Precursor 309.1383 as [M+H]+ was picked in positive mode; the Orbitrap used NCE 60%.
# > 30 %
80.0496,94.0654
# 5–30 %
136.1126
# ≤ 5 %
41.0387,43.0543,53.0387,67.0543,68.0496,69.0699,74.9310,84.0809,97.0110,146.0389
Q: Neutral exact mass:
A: 308.1307
Q: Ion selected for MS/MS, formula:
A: C14H21N4O2S+
Q: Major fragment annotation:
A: 136.1126 C9H14N+; 94.0654 C6H8N+; 80.0496 C5H6N+; 43.0543 C3H7+; 41.0387 C3H5+
Q: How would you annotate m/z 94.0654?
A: C6H8N+
Q: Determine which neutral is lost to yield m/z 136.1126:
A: C5H7N3O2S
Q: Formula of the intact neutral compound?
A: C14H20N4O2S
Q: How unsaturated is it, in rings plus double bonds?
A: 7
Q: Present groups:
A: amide, methoxy
Q: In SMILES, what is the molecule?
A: COCc1nnc(NC(=O)C(CC(C)C)n2cccc2)s1
